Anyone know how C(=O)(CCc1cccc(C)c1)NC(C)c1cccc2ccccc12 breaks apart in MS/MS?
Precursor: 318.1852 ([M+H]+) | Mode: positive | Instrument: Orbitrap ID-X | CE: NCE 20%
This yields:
44.049 : 14
119.085 : 4
147.080 : 7
155.085 : 100
164.107 : 9
190.122 : 3
